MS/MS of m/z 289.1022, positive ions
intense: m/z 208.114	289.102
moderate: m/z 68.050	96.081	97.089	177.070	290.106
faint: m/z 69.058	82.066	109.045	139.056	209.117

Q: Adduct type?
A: [M+H]+
Q: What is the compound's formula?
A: C12H17FN2O3S
Q: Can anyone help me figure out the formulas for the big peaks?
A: 208.114 C12H15FNO+, 177.070 C6H13N2O2S+, 97.089 C6H11N+, 96.081 C6H10N+, 68.050 C4H6N+
Q: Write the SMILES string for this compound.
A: NS(=O)(=O)C1CCN(CCOc2ccc(F)cc2)C1
Q: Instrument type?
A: Bruker timsTOF Pro 2
Q: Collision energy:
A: 20/40/60 eV combined
Q: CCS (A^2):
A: 166.9
